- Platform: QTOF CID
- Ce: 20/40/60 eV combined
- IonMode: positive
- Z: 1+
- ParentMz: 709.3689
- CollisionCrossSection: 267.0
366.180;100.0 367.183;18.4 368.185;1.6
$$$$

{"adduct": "[2M+Na]+", "formula": "C19H25N3O3"}
